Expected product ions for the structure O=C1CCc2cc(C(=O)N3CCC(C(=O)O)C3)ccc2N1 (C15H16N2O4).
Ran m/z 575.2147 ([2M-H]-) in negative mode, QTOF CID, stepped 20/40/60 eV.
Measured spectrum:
strong (>30%): 243.114 287.104
medium (5-30%): 146.061 189.067
Ion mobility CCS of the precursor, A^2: 225.0
